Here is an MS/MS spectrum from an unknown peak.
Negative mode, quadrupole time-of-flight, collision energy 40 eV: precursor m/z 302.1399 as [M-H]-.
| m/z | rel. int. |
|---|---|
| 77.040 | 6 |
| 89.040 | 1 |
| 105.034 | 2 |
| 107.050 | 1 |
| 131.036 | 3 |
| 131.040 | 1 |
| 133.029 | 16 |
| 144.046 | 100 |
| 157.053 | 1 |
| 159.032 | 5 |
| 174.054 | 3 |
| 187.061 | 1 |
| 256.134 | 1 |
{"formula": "C17H21NO4", "smiles": "COc1ccccc1C(=O)N1C(C(=O)O)CC2CCCCC21"}
